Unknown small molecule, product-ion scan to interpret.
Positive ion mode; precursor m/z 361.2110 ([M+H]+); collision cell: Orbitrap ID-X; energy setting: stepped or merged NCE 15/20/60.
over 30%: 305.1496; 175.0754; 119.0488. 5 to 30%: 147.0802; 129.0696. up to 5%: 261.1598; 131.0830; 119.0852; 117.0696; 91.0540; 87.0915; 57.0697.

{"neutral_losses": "C4H8 (butene) to 305.1496", "formula": "C20H28N2O4", "smiles": "Cc1ccc(C(=O)CCC(=O)N2CCN(C(=O)OC(C)(C)C)CC2)cc1"}
